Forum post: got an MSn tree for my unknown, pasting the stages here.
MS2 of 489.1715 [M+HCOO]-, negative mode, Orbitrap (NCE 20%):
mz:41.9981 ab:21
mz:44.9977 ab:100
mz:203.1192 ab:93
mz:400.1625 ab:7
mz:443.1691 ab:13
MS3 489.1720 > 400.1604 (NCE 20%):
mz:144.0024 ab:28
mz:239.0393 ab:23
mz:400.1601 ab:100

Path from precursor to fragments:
C24H27ClFN4O4- -(C2H3NO3)-> C22H24ClFN3O-
Question: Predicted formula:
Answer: C23H26ClFN4O2
Question: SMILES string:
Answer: C1CN(C(=O)NC2CCN(c3ccc(Cl)c(F)c3)C2)CCC1(C(N)=O)c1ccccc1
